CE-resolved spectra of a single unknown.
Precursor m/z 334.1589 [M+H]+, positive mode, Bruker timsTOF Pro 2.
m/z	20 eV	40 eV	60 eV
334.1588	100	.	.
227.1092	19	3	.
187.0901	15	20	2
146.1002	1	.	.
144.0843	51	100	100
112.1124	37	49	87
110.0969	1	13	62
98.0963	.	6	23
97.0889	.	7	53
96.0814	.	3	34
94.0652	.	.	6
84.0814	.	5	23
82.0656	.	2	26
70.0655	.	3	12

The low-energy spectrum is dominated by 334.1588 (C17H24N3O2S+), the high-energy spectrum by 144.0843 (C7H14NS+).
{"formula": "C17H23N3O2S", "smiles": "Cc1ccc(OCc2nnc(SCC3CCCN(C)C3)o2)cc1"}
